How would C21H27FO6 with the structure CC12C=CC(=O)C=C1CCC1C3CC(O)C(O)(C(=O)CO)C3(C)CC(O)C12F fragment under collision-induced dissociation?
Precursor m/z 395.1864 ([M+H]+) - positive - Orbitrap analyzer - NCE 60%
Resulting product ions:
43.0176 / 33 C2H3O+
55.0176 / 33 C3H3O+
91.0539 / 37 C7H7+
105.0694 / 40 C8H9+
119.0850 / 31 C9H11+
121.0644 / 86 C8H9O+
143.0851 / 37 C11H11+
145.0644 / 40 C10H9O+
147.0800 / 100 C10H11O+
159.0799 / 46 C11H11O+
171.0800 / 62 C12H11O+
192.0930 / 33
208.0878 / 30
209.0958 / 39 C15H13O+
210.1034 / 33 C15H14O+
222.1034 / 29 C16H14O+
